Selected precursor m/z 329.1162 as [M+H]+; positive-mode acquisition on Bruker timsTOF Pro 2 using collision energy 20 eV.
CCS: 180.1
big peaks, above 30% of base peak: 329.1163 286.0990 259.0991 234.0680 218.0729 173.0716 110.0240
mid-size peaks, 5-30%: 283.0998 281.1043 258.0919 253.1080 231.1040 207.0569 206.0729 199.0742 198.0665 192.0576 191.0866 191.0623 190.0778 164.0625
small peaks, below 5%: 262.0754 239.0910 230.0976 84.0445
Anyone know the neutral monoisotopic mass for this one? 328.1084. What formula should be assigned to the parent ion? C15H14FN6O2+. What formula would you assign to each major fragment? 207.0569 C10H8FN2O2+; 191.0623 C10H8FN2O+; 110.0240 C5H4NO2+; 84.0445 C4H6NO+. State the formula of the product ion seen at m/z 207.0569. C10H8FN2O2+. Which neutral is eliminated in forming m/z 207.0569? C5H6N4. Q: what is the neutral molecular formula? C15H13FN6O2. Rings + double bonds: 12. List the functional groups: amide; benzene ring; aryl fluoride. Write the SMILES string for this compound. Cc1cc(C(=O)Nc2ccc(F)c(-n3nnnc3C3CC3)c2)no1.
